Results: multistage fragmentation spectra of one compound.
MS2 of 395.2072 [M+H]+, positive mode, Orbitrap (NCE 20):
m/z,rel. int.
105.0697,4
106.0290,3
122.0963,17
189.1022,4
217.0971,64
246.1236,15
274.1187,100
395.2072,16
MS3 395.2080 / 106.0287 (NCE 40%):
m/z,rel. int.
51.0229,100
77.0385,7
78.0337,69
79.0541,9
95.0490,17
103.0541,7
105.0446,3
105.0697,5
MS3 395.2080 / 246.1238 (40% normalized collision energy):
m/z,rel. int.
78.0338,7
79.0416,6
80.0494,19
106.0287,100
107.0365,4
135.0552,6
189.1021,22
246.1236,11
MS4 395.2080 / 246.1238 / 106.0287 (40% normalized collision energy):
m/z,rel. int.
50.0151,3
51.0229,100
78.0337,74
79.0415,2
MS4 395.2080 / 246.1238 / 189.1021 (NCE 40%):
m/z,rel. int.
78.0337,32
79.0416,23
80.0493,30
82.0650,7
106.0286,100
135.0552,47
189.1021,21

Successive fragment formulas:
C22H27N4O3+, minus C16H23N3O2 gives C6H4NO+
C22H27N4O3+, minus C9H11NO gives C13H16N3O2+, minus C7H12N2O gives C6H4NO+
C22H27N4O3+, minus C9H11NO gives C13H16N3O2+, minus C2H3NO gives C11H13N2O+
1. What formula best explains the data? C22H26N4O3
2. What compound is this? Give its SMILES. O=C(CNC(=O)C1CCCN(C(=O)c2ccncc2)C1)NCCc1ccccc1
